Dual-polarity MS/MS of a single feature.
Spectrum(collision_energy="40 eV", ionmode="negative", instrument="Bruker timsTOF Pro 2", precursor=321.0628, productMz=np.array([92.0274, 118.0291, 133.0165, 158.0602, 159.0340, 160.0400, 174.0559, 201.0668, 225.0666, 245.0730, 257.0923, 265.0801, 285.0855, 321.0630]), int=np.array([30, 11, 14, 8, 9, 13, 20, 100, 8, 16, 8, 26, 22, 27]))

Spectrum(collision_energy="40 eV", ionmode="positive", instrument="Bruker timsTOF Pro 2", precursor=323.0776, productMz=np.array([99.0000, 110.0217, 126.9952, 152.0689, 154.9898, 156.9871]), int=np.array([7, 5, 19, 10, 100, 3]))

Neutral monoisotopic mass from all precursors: 322.0701 from 321.0628 as [M-H]-; 322.0703 from 323.0776 as [M+H]+.
- Empirical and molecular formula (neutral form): C13H14ClF3N2O2
- For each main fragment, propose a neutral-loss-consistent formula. from the [M+H]+ precursor, 154.9898 C7H4ClO2+, 152.0689 C6H9F3N+, 110.0217 C3H3F3N+
- Resolved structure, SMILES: c1cc(O)cc(C(=O)NC2CCN(CC(F)(F)F)C2)c1Cl
